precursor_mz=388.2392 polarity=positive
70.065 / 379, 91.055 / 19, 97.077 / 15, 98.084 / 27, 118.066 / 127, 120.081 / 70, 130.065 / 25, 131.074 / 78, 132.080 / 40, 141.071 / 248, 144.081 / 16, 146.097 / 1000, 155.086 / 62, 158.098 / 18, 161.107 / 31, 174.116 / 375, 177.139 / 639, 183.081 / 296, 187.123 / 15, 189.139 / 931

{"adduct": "[M+H]+", "formula": "C25H29N3O", "precursor_ion": "C25H30N3O+", "fragments": "189.139 C12H17N2+; 183.081 C13H11O+; 177.139 C11H17N2+; 174.116 C11H14N2+; 146.097 C10H12N+; 141.071 C11H9+; 118.066 C8H8N+; 70.065 C4H8N+", "rdbe": "13", "smiles": "CN1CCN(c2ccccc2CNC(=O)CCc2ccc3ccccc3c2)CC1", "instrument": "Bruker timsTOF Pro 2", "collision_energy": "40 eV", "ccs": "185.4"}
